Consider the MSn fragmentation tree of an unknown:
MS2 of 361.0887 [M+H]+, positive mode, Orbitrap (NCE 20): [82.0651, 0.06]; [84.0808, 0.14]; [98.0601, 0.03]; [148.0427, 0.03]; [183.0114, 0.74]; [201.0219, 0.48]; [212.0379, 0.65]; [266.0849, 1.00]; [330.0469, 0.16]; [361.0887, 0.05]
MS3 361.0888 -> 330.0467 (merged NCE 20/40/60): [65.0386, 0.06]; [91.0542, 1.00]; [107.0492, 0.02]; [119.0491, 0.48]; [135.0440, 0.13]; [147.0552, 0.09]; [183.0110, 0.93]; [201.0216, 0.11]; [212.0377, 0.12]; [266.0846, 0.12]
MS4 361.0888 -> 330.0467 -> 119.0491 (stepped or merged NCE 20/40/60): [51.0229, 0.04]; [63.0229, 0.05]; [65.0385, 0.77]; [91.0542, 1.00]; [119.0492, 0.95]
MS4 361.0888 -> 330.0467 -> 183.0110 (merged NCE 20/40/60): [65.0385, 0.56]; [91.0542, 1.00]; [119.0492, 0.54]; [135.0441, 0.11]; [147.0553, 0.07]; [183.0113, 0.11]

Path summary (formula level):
C14H21N2O5S2+ -(CH5N)-> C13H16NO5S2+ -(C5H9NO4S2)-> C8H7O+
C14H21N2O5S2+ -(CH5N)-> C13H16NO5S2+ -(C5H9NO2S)-> C8H7O3S+
Q: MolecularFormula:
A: C14H20N2O5S2
Q: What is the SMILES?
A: CNS(=O)(=O)C1CCN(S(=O)(=O)c2cccc3c2OCC3)CC1
